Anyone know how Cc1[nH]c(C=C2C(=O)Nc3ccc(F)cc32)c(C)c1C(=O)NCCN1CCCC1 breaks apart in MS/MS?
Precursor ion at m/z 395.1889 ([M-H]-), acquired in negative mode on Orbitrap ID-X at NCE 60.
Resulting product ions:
Big peaks, > 30 %:
41.9980 / 255.0930
Mid-size peaks, 5–30 %:
94.0656 / 149.0274 / 212.0742 / 227.0986 / 240.0698 / 253.0773 / 254.0854 / 296.0834
Small peaks, ≤ 5 %:
150.0355
